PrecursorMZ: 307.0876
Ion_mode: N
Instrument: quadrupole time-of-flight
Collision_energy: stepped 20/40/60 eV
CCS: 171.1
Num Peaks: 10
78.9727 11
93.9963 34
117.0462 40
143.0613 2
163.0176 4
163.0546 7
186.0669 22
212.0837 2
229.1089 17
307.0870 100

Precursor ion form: [M-H]-. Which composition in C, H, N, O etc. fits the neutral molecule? C13H16N4O3S. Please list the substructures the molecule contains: amide, sulfonamide, benzene ring, piperazine, pyrazole. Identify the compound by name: 3-(4-methanesulfonylpiperazine-1-carbonyl)-1H-indazole. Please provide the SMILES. CS(=O)(=O)N1CCN(C(=O)c2n[nH]c3ccccc23)CC1.
